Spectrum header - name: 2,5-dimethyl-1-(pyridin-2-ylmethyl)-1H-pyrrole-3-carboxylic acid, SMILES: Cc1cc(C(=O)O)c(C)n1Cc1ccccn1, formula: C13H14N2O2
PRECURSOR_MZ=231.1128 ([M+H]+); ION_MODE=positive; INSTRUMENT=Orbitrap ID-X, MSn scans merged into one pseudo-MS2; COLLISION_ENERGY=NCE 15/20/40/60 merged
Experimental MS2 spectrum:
| n | Product m/z | Abund | label |
| :-: | :-: | :-: | :-: |
| 1 | 42.034 | 3 |  |
| 2 | 51.023 | 2 |  |
| 3 | 53.039 | 4 |  |
| 4 | 65.038 | 13 |  |
| 5 | 67.054 | 4 |  |
| 6 | 80.049 | 6 | C5H6N+ |
| 7 | 92.049 | 7 | C6H6N+ |
| 8 | 93.057 | 6 | C6H7N+ |
| 9 | 94.065 | 70 | C6H8N+ |
| 10 | 95.073 | 22 | C6H9N+ |
| 11 | 96.044 | 3 | C5H6NO+ |
| 12 | 108.081 | 6 | C7H10N+ |
| 13 | 110.060 | 14 | C6H8NO+ |
| 14 | 187.123 | 100 | C12H15N2+ |
